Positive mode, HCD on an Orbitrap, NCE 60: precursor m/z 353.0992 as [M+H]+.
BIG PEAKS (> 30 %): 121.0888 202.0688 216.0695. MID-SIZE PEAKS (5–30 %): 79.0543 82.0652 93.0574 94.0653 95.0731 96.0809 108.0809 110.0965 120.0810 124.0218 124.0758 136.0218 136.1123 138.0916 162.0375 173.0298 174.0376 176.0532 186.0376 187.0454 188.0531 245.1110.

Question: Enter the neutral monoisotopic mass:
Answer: 352.0915
Question: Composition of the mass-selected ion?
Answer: C16H21N2O3S2+
Question: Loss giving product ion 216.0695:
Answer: C7H7NS
Question: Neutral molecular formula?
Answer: C16H20N2O3S2
Question: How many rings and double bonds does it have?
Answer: 8
Question: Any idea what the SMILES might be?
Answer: O=S1(=O)CC(O)C(N2CCC(c3nc4ccccc4s3)CC2)C1
